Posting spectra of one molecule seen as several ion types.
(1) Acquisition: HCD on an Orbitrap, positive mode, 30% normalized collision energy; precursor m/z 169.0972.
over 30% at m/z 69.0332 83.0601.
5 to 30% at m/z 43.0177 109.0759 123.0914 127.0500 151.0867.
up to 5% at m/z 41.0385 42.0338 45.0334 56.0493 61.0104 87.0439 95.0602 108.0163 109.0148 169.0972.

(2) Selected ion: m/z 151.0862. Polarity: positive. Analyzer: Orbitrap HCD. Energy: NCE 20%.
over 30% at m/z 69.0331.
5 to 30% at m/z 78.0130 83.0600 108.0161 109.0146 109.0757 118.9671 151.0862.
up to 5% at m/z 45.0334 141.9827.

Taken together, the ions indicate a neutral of 168.0899 from 169.0972 as [M+H]+, 168.0895 from 151.0862 as [M+H-H2O]+.
FORMULA	C8H12N2O2
FRAGMENTS	from the [M+H-H2O]+ precursor, 109.0757 C6H9N2+, 83.0600 C4H7N2+, 69.0331 C4H5O+
SMILES	Cc1ccn(CC(C)C(=O)O)n1
NAME	2-Methyl-3-(3-methyl-pyrazol-1-yl)-propionic acid
